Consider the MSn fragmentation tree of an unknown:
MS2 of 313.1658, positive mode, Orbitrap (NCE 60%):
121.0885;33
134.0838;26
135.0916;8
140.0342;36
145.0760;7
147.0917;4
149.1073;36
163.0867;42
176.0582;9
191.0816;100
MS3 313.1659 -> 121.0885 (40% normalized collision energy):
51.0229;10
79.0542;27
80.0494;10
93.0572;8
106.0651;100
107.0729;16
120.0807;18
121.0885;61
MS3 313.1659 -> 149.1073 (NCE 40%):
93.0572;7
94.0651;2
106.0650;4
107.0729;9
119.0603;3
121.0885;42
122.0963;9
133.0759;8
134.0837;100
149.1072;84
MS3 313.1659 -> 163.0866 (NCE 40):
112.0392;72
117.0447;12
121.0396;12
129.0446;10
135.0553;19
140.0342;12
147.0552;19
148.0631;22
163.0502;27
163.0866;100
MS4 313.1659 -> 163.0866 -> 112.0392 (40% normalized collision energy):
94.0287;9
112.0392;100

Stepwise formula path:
C17H21N4O2+ -(C8H8N2O2)-> C9H13N2+
C17H21N4O2+ -(C8H10N2O)-> C9H11N2O+
adduct: [M+H]+
formula: C17H20N4O2
smiles: CCc1cc(N2CCN(c3ccc(C(=O)O)cn3)CC2)ccn1
